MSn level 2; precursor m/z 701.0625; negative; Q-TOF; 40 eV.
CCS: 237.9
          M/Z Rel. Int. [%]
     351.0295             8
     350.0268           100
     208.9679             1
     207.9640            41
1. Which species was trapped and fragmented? [2M-H]-
2. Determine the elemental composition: C13H15ClFNO5S
3. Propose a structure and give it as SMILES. O=C(O)C1(CNS(=O)(=O)c2ccc(F)c(Cl)c2)CCOCC1
